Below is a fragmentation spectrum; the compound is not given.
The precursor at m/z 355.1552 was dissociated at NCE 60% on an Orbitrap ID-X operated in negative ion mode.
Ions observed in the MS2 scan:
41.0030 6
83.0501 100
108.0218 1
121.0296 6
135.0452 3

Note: [M-H]- assumed; M = 355.1552 + 1.0073 = 356.1625 Da.
With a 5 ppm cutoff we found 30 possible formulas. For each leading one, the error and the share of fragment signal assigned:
C21H24O5 +0.3 ppm, 100%
C19H26F2O2S +0.9 ppm, 100%
C14H24N6O3S -1.6 ppm, 100%
C18H25FO6 -2.9 ppm, 100%
Equal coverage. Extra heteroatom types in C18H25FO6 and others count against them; C21H24O5 stands (+0.3 ppm, RDBE 10).
Explaining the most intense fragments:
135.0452 C8H7O2-, loss of C13H16O3
121.0296 C7H5O2-, loss of C14H18O3
83.0501 C5H7O-, loss of C16H16O4
41.0030 C2HO-, loss of C19H22O4
On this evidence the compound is Gingerenone A (C21H24O5), SMILES c1(CCC=CC(=O)CCc2ccc(O)c(OC)c2)ccc(O)c(OC)c1.
Biosynthesis-based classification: Shikimates and Phenylpropanoids / Diarylheptanoids / Linear diarylheptanoids
Most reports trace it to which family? Zingiberaceae
